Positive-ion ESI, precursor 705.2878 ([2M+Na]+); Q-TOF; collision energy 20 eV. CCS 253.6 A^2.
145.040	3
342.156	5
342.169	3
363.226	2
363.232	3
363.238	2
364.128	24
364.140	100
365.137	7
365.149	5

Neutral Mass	341.1488
Formula	C17H19N5O3
Smiles	CNC(=O)C1CC(=O)N(C2CN(C(=O)c3c[nH]c4cccnc34)C2)C1
